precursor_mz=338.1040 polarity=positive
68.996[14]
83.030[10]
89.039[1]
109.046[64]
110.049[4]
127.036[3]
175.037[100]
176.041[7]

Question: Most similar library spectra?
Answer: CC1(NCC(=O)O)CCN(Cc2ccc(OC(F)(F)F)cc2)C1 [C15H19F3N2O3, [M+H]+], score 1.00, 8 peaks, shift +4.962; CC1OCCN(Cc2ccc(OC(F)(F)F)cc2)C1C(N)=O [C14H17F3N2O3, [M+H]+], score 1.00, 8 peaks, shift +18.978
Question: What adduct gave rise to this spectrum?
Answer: [M+H]+
Question: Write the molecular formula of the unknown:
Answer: C14H18F3NO3S
Question: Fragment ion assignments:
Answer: 175.037 C8H6F3O+; 68.996 CF3+
Question: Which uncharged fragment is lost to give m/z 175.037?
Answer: C6H13NO2S
Question: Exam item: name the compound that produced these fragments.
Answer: 3-[ethyl({[4-(trifluoromethoxy)phenyl]methyl})amino]-1lambda6-thiolane-1,1-dione
Question: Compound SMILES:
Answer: CCN(Cc1ccc(OC(F)(F)F)cc1)C1CCS(=O)(=O)C1
Question: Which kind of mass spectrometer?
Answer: Bruker timsTOF Pro 2
Question: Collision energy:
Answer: 60 eV
Question: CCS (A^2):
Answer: 172.9
